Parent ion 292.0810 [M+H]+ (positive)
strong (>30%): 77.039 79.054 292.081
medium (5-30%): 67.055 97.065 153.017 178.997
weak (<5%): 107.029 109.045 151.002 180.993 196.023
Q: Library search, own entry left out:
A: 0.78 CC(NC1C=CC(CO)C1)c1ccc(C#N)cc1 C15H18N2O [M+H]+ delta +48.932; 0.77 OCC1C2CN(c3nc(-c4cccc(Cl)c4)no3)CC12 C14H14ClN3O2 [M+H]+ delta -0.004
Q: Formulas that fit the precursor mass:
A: C15H14FNO2S (+2.7 ppm), C11H14FNO7 (-5.9 ppm), C7H10F5N5O2 (-6.0 ppm); 42 CHNOPSFCl formulas within 10 ppm
Q: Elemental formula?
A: C15H14FNO2S
Q: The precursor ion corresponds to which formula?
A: C15H15FNO2S+
Q: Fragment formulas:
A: 178.997 C9H4FOS+, 153.017 C8H6FS+, 97.065 C6H9O+, 79.054 C6H7+, 77.039 C6H5+
Q: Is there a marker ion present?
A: 109.045 = fluorobenzyl, 77.039 = phenyl
Q: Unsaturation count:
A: 9
Q: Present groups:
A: amide; benzene ring; thiophene; aryl fluoride
Q: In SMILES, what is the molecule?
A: O=C(NC1CC2CCC1O2)c1cc2cc(F)ccc2s1
Q: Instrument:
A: Bruker timsTOF Pro 2
Q: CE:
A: 20/40/60 eV combined
Q: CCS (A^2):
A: 165.9
